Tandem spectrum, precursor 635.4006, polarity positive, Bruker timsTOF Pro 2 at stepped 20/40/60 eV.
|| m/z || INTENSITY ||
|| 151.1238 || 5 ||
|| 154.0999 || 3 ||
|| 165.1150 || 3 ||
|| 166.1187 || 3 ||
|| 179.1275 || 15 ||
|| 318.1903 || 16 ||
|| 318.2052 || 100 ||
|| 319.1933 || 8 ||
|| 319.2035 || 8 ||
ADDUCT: [2M+H]+
NEUTRAL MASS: 317.1964
FORMULA: C15H23N7O
GROUPS: amide; tertiary amine; pyrazole
SMILES: Cc1cc(NC(=O)CN2CCn3c(nnc3C(C)C)C2)n(C)n1
